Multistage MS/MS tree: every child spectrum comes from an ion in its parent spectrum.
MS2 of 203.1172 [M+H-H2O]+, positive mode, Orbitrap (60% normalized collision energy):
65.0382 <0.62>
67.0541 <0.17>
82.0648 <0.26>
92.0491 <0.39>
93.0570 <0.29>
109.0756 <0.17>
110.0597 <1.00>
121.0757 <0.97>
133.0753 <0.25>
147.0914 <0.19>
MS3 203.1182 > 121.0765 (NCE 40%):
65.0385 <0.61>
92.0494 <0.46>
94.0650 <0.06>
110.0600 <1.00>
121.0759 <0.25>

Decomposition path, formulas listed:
C12H15N2O+ -(C5H6O)-> C7H9N2+
Formula	C12H16N2O2
Smiles	Cc1ccc(N2CCC(C(=O)O)CC2)nc1
